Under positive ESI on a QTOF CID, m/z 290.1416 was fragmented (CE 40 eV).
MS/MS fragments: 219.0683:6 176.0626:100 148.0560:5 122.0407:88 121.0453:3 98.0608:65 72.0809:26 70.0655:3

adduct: [M+H]+
formula: C14H16FN5O
fragments: 219.0683 C10H8FN4O+; 176.0626 C9H7FN3+; 98.0608 C5H8NO+; 72.0809 C4H10N+
smiles: c1cc(-c2n[nH]c(CNC(=O)N3CCCC3)n2)ccc1F
